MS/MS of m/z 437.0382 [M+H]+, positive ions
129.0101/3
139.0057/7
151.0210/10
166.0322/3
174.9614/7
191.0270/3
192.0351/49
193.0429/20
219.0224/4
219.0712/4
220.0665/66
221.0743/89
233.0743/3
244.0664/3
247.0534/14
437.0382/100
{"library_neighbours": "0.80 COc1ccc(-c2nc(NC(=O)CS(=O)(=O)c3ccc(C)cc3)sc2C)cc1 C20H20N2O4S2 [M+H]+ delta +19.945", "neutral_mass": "436.0318", "formula": "C19H17ClN2O4S2", "precursor_ion": "C19H18ClN2O4S2+", "smiles": "CCOc1ccc(-c2csc(NC(=O)CS(=O)(=O)c3ccc(Cl)cc3)n2)cc1", "instrument": "Orbitrap ID-X", "collision_energy": "NCE 20/45/60 merged"}
